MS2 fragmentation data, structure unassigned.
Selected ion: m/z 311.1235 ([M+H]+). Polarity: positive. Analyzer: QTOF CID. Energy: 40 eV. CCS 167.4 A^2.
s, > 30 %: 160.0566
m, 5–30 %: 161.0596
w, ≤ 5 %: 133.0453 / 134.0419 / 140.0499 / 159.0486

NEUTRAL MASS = 310.1151
FRAGMENTS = 160.0566 C10H7FN+
FORMULA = C15H19FN2O2S
NAME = N-[(5-fluoroquinolin-8-yl)methyl]-N-methylbutane-1-sulfonamide
SMILES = CCCCS(=O)(=O)N(C)Cc1ccc(F)c2cccnc12
